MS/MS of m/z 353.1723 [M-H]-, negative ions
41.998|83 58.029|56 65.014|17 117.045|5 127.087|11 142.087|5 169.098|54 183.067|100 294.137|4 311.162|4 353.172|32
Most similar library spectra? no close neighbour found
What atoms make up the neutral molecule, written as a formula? C18H22N6O2
Annotated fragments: 311.162 C16H19N6O-; 117.045 C7H5N2-; 65.014 C3HN2-; 58.029 C2H4NO-; 41.998 CNO-
Which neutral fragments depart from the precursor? C2H2O (ketene) to 311.162
What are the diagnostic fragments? 41.998 = cyanate
Which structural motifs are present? amide, benzene ring
Output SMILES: CC(=O)NC(CC(C)C)c1nc(Cc2nncn2-c2ccccc2)no1
Which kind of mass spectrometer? Orbitrap ID-X
Energy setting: NCE 15/20/60 merged
